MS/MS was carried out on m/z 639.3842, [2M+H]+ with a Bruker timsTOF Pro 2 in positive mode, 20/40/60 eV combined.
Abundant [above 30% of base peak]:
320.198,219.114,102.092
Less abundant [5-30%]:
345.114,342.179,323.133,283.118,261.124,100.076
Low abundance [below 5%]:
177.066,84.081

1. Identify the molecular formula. C17H25N3O3
2. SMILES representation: CC(C)NC(=O)c1cccc(CNC(=O)N2CCOC(C)C2)c1
